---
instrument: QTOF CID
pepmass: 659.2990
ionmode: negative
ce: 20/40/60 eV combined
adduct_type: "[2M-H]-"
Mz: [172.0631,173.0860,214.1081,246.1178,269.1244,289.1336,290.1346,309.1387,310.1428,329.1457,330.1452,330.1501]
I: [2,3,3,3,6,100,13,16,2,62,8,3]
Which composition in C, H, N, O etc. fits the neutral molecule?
C12H17F3N8
Fragmentation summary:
329.1457 C12H16F3N8-
Compound:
2-(5-methyl-1H-1,2,4-triazol-3-yl)-1-{[1-(2,2,2-trifluoroethyl)-1H-1,2,3,4-tetrazol-5-yl]methyl}piperidine
Deduced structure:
Cc1nc(C2CCCCN2Cc2nnnn2CC(F)(F)F)n[nH]1
